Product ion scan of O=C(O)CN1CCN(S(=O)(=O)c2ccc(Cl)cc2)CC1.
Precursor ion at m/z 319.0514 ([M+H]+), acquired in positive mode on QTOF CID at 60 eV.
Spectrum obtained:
strong (>30%): 99.092 [C5H11N2+] 111.000 [C6H4Cl+] 102.056 [C4H8NO2+]
medium (5-30%): 74.061 [C3H8NO+] 97.077 [C5H9N2+] 70.065 [C4H8N+] 83.060 [C4H7N2+] 84.069 [C4H8N2+]
CCS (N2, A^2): 172.7
